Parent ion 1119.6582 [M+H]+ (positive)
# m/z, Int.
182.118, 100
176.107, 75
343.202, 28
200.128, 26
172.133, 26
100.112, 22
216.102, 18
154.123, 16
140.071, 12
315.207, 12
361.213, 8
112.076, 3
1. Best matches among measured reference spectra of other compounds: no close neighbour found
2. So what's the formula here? C60H90N6O14
3. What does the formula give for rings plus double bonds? 19
4. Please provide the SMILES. CC(C)CC1C(=O)OC(Cc2ccc(N3CCOCC3)cc2)C(=O)N(C)C(CC(C)C)C(=O)OC(C)C(=O)N(C)C(CC(C)C)C(=O)OC(Cc2ccc(N3CCOCC3)cc2)C(=O)N(C)C(CC(C)C)C(=O)OC(C)C(=O)N1C
5. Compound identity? Emodepside
6. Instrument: Orbitrap ID-X
7. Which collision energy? 30% (normalized)
